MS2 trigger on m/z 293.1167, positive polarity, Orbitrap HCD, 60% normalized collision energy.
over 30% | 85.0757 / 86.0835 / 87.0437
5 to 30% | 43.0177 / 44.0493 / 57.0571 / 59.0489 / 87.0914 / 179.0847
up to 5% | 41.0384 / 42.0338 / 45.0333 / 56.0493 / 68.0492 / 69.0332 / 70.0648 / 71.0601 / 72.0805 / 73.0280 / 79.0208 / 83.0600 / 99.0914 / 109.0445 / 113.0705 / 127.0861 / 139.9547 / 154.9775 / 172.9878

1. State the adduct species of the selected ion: [M+H]+
2. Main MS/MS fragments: 87.0914 C4H11N2+; 87.0437 C4H7O2+; 86.0835 C4H10N2+; 85.0757 C4H9N2+; 59.0489 C3H7O+; 57.0571 C3H7N+; 44.0493 C2H6N+; 43.0177 C2H3O+
3. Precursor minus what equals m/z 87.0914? C7H10O5S
4. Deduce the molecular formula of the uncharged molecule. C11H20N2O5S
5. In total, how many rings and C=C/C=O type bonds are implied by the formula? 3
6. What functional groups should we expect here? amide, sulfonamide, piperazine
7. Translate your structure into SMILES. CCS(=O)(=O)N1CCN(C(=O)C2COCCO2)CC1
